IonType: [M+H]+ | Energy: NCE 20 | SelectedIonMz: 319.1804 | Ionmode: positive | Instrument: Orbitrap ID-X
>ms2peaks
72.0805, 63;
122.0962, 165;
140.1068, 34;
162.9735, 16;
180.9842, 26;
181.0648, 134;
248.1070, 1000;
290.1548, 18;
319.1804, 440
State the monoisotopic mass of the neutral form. 318.1732. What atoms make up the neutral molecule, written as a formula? C21H22N2O. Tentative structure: O=C(NCC#CCN1CCCC1)c1ccc(-c2ccccc2)cc1.
